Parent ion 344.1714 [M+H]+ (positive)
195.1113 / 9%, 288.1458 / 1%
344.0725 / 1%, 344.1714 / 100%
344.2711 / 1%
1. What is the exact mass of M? 343.1644
2. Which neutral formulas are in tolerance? C17H21N5O3 (-0.9 ppm), C13H25F3N3O2P (+1.4 ppm), C12H22ClN9O (+1.6 ppm); 21 CHNOPSFCl formulas within 5 ppm
3. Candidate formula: C17H21N5O3
4. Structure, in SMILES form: CCC(=O)c1ccc(OCc2nc(N)nc(N3CCOCC3)n2)cc1
5. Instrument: Orbitrap ID-X
6. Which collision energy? NCE 20%
